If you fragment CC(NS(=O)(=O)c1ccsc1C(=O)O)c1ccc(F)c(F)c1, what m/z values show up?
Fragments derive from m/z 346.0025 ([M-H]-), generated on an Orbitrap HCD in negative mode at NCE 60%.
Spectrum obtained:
# mz Abund Annotation
161.968 24 C4H4NO2S2-
157.010 23
154.047 77 C8H6F2N-
146.957 580 C4H3O2S2-
124.022 24
113.020 819 C6H3F2-
93.014 72 C6H2F-
82.996 999 C4H3S-
63.962 59 O2S-
